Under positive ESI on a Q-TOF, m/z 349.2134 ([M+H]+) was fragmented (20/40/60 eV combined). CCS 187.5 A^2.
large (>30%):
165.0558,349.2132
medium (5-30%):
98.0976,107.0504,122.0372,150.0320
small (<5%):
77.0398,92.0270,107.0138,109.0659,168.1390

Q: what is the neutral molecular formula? C19H28N2O4
What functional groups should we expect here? amide, methoxy, tertiary amine, benzene ring, piperidine
SMILES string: COc1ccc(OC)c(C(=O)NC2CCN(CC3CCOC3)CC2)c1
